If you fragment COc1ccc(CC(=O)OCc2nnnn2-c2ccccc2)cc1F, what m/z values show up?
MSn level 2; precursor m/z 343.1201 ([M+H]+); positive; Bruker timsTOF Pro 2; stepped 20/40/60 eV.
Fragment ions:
MAJOR (>30%) at m/z 131.0612,139.0559,177.0780.
MODERATE (5-30%) at m/z 77.0391,104.0501,105.0353,343.1214.
MINOR (<5%) at m/z 119.0609.
